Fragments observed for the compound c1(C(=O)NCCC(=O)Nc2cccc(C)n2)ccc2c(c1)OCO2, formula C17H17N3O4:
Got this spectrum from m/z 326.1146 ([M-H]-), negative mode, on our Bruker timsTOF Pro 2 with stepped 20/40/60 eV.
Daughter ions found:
mzs = [107.062, 161.072, 164.035, 326.116];
intensities = [1.00, 0.68, 0.58, 0.25];
ion = ["C6H7N2-", "C9H9N2O-", "C8H6NO3-", "C17H16N3O4-"]
Ion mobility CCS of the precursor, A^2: 178.0
